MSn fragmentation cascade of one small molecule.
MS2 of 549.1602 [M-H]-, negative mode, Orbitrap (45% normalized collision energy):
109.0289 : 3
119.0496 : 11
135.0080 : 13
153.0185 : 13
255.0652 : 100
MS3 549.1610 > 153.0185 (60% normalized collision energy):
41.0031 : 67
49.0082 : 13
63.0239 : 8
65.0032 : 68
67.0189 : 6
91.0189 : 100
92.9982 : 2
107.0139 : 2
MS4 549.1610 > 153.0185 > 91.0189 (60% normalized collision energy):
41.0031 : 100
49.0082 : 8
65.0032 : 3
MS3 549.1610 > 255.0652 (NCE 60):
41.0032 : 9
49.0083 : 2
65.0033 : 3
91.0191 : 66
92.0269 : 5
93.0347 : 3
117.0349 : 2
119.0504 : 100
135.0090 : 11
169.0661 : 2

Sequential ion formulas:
C26H29O13- -(C19H24O9)-> C7H5O4- -(CH2O3)-> C6H3O-
C26H29O13- -(C11H18O9)-> C15H11O4-
Q: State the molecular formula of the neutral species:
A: C26H30O13
Q: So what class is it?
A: Flavonoids
Q: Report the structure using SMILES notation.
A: C(=Cc1ccc(O)cc1)C(=O)c1ccc(OC2OC(CO)C(O)C(O)C2OC2OCC(O)(CO)C2O)cc1O
Q: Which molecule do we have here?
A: Licraside
